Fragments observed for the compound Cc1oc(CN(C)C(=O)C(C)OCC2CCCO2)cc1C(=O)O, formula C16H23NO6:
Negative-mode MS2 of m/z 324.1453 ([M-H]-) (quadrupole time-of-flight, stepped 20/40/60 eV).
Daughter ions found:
324.144	48
280.155	100
226.108	11
186.113	5
126.057	9
124.077	17
124.042	4
